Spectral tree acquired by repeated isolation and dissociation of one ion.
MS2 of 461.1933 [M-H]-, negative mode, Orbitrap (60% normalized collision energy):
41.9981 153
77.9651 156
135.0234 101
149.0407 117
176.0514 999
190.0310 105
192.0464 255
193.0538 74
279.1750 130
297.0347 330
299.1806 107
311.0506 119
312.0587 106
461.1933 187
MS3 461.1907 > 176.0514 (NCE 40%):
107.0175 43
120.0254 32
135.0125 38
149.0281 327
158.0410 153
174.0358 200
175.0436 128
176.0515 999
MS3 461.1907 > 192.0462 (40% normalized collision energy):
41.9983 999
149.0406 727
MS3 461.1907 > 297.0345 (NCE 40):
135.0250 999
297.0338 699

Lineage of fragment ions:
C24H30FN2O4S- -(C14H23NO3S)-> C10H7FNO-
C24H30FN2O4S- -(C14H23NO2S)-> C10H7FNO2-
Formula	C24H31FN2O4S
Smiles	O=C(NS(=O)(=O)N1CCC1)c1cc(C2CC2)c(OCC23CC4CC(CC(C4)C2)C3)cc1F
